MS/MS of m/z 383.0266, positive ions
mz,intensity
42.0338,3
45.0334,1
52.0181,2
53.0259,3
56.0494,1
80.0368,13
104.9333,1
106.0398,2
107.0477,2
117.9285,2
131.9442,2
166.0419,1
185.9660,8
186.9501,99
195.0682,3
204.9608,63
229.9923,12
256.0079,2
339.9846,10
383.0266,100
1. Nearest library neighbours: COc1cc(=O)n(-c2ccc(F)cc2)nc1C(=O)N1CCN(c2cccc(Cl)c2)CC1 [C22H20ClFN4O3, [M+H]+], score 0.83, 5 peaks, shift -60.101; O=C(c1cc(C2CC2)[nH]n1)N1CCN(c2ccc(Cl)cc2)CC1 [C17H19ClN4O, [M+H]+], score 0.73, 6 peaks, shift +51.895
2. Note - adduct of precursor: [M+H]+
3. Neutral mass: 382.0196
4. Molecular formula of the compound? C15H16BrClN4O
5. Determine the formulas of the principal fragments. 339.9846 C13H12BrClN3O+; 229.9923 C7H9BrN3O+; 186.9501 C5H4BrN2O+; 185.9660 C5H5BrN3+; 80.0368 C4H4N2+
6. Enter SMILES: Cn1cc(Br)c(C(=O)N2CCN(c3cccc(Cl)c3)CC2)n1
7. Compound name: 1-[(4-bromo-1-methyl-1H-pyrazol-3-yl)carbonyl]-4-(3-chlorophenyl)piperazine
8. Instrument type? Orbitrap ID-X, MSn scans merged into one pseudo-MS2
9. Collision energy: NCE 15/20/40/60 merged
